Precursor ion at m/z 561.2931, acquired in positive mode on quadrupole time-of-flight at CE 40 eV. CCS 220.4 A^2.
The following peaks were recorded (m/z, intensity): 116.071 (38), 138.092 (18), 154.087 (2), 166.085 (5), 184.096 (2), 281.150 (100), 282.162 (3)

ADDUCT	[2M+H]+
FORMULA	C14H20N2O4
PRECURSOR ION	C28H41N4O8+
RDBE	6
SMILES	Cc1noc(C)c1CC(C)C(=O)N(CC(=O)O)C1CC1
NAME	2-{N-cyclopropyl-2-[(3,5-dimethyl-1,2-oxazol-4-yl)methyl]propanamido}acetic acid
